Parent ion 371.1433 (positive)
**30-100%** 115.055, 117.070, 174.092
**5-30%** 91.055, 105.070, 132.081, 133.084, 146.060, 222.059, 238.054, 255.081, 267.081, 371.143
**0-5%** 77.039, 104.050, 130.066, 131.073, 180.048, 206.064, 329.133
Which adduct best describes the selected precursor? [M+H]+
Which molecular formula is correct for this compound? C20H22N2O3S
Informative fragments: 91.055 = benzyl/tropylium
Can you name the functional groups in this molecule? amide, sulfonamide, benzene ring
Which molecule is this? 1-acetyl-N-({bicyclo[4.2.0]octa-1,3,5-trien-7-yl}methyl)-1,2,3,4-tetrahydroquinoline-7-sulfonamide
Q: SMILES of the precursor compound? CC(=O)N1CCCc2ccc(S(=O)(=O)NCC3Cc4ccccc43)cc21
Instrument: Bruker timsTOF Pro 2
CE: 20/40/60 eV combined
CCS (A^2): 188.7
